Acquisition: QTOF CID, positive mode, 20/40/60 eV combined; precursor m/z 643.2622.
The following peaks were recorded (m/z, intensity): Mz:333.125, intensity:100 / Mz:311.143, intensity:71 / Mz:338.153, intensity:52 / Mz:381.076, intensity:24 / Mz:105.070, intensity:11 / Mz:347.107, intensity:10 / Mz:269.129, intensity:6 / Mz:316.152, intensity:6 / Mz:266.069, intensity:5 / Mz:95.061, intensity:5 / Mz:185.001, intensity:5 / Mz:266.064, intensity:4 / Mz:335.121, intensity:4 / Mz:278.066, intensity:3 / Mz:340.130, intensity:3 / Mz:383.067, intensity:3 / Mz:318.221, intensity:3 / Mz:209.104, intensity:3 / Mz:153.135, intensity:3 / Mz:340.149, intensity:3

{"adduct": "[2M+Na]+", "formula": "C15H22N2O3S", "smiles": "CCc1ccccc1S(=O)(=O)NCC1CCN(C)C(=O)C1"}
